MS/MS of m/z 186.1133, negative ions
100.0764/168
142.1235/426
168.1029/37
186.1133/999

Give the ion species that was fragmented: [M-H]-
Assigned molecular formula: C9H17NO3
In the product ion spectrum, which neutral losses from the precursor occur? H2O (water) to 168.1029, CO2 (carbon dioxide) to 142.1235
What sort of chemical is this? Amino acids, peptides, and analogues
What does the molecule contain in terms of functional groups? carboxylic acid, amide
Candidate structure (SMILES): O=C(NCCCC(=O)O)C(C)(C)C
Which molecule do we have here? Pivagabine
Which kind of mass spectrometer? Orbitrap ID-X
Which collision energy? 20% (normalized)
